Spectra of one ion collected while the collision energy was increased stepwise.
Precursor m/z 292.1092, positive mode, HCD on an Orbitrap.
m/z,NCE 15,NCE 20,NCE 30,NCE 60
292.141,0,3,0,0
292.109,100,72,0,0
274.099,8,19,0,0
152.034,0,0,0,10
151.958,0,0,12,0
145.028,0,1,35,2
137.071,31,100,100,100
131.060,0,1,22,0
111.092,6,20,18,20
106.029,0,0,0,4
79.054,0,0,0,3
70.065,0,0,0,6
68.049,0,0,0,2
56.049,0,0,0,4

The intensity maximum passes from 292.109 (C14H15FN3O3+) at low energy to 137.071 (C7H9N2O+) at high energy.
1. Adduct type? [M+H]+
2. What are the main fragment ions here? 274.099 C14H13FN3O2+, 137.071 C7H9N2O+, 111.092 C6H11N2+
3. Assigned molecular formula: C14H14FN3O3
4. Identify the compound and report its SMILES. Fc1ccc(NC(=O)c2c(C)nn(C)c2C)cc1C(=O)O
